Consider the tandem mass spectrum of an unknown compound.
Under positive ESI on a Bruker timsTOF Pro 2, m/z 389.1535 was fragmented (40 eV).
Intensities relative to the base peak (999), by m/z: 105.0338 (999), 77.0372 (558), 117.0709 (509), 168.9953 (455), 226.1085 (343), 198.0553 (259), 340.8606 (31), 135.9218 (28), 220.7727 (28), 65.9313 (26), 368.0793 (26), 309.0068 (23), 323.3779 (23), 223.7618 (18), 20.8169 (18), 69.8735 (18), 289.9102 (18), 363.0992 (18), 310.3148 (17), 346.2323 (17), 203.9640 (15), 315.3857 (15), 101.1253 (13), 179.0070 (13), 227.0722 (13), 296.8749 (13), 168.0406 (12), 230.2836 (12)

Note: [M+H]+ assumed; M = 389.1535 - 1.0073 = 388.1462 Da.
formula_candidates=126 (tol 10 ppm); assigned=C20H24N2O4S; error=+1.4 ppm; rdbe=10
Formulas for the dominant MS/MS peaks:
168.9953 C7H5O3S+, loss of C13H20N2O
105.0338 C7H5O+, loss of C13H20N2O3S; benzoyl
77.0372 C6H5+, loss of C14H20N2O4S; phenyl
Pieces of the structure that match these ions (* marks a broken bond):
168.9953 *C(=O)c1cccc(S(*)(=O)=O)c1
105.0338 *C(=O)c1cccc(*)c1
77.0372 *c1ccccc1
Note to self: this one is CC1CN(C(=O)c2cccc(S(=O)(=O)NCc3ccccc3)c2)CC(C)O1, C20H24N2O4S.
